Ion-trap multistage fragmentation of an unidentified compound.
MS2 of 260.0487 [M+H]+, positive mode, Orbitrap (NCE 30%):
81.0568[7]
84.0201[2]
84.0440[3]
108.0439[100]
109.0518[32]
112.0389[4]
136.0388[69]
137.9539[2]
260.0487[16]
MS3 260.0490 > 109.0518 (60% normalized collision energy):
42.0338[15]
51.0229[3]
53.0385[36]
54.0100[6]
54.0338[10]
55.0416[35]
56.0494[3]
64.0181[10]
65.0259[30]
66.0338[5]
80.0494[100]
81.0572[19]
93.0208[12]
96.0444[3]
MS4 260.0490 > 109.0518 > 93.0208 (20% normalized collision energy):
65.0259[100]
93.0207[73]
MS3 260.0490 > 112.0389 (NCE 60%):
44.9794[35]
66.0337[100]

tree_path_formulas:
C12H10N3O2S+ -(C6H3N2OS)-> C6H7NO+ -(CH4)-> C5H3NO+
Question: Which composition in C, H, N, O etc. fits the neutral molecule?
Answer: C12H9N3O2S
Question: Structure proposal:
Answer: Cn1c(-c2nc(-c3ccsc3)no2)cccc1=O
